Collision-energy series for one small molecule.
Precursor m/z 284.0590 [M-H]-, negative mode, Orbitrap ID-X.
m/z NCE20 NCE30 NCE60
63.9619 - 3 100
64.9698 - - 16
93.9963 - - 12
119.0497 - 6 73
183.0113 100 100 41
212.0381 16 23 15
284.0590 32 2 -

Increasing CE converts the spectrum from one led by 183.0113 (C8H7O3S-) to one led by 63.9619 (O2S-).
Q: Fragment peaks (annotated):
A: 212.0381 C9H10NO3S-, 183.0113 C8H7O3S-, 119.0497 C8H7O-, 93.9963 CH4NO2S-, 64.9698 HO2S-, 63.9619 O2S-
Q: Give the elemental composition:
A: C12H15NO5S
Q: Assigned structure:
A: c12ccc(S(=O)(=O)N(C)C(C)C(=O)O)cc1CCO2
